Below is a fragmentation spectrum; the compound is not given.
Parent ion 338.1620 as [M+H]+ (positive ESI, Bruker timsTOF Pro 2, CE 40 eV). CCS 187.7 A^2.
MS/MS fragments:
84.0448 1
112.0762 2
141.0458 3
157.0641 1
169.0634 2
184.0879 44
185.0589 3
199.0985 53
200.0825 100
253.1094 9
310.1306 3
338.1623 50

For [M+H]+ the neutral molecule weighs 338.1620 - 1.0073 = 337.1547.
37 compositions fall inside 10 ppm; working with C18H19N5O2 (+2.5 ppm; RDBE 12).
My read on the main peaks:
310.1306 C16H16N5O2+, loss of ethylene (C2H4)
253.1094 C14H13N4O+, loss of C4H7NO
199.0985 C11H11N4+, loss of C7H9NO2
141.0458 C9H5N2+, loss of C9H15N3O2
Interpreted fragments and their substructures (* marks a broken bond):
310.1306 *N1CC(c2nc(-c3cc(NC)nc4ccccc34)no2)CC1=O
141.0458 *Nc1cc(*)c2ccccc2n1
The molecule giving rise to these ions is CCN1CC(c2nc(-c3cc(NC)nc4ccccc34)no2)CC1=O (C18H19N5O2).
